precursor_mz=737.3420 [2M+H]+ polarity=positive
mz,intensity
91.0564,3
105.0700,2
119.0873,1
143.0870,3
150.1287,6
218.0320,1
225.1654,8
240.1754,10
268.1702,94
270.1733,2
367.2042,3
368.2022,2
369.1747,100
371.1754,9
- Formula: C20H24N4OS
- Annotate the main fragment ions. 369.1747 C20H25N4OS+, 268.1702 C18H22NO+, 240.1754 C17H22N+, 150.1287 C10H16N+
- Record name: 4-{4-[(4H-1,2,4-triazol-3-ylsulfanyl)methyl]benzoyl}-4-azatricyclo[4.3.1.1,3,8]undecane
- Proposed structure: N1(C(=O)c2ccc(CSc3nnc[nH]3)cc2)CC2CC3CC(C2)CC1C3
- Instrument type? Bruker timsTOF Pro 2
- Energy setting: 60 eV
- CCS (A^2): 282.3
